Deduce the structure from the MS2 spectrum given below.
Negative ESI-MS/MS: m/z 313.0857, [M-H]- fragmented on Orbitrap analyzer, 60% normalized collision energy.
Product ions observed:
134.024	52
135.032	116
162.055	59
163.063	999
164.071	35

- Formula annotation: C13H18N2O5S
- Structure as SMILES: CCOC(=O)c1ccc(NS(=O)(=O)N2CCOCC2)cc1
